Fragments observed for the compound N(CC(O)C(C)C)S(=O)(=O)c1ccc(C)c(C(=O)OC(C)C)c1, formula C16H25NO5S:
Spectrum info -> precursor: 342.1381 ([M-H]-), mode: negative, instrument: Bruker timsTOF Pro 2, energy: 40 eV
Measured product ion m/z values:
79.981, 243 | 105.059, 38 | 106.066, 32 | 134.037, 174 | 149.047, 55 | 155.017, 179 | 170.028, 833 | 177.092, 651 | 193.086, 33 | 214.017, 67 | 241.054, 404 | 256.065, 1000
